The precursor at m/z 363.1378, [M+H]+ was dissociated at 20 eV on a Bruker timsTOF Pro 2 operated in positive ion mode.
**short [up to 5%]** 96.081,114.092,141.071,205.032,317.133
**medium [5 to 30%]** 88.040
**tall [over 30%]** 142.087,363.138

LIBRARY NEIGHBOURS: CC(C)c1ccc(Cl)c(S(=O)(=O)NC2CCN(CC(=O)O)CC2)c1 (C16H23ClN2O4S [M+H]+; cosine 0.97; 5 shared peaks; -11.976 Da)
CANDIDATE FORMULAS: C14H25ClF2O6 (-0.7 ppm), C13H25F3N2O2S2 (-1.2 ppm), C18H22N2O4S (+1.4 ppm), C8H24Cl2N10S (+6.1 ppm), C11H23FN2O10 (-8.7 ppm); 103 CHNOPSFCl formulas within 10 ppm
FORMULA: C18H22N2O4S
PRECURSOR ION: C18H23N2O4S+
FRAGMENTS: 142.087 C7H12NO2+, 88.040 C3H6NO2+
GROUPS: carboxylic acid; tertiary amine; sulfonamide; benzene ring; piperidine
SMILES: Cc1ccc2ccccc2c1S(=O)(=O)NC1CCN(CC(=O)O)CC1
